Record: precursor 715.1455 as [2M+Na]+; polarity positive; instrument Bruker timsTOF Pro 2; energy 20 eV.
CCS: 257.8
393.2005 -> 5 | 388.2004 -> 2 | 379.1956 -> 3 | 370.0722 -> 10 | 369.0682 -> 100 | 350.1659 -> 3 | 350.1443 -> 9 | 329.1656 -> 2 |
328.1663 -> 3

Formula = C17H15FN2O3S
Precursor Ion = C34H30F2N4NaO6S2+
Rdbe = 11
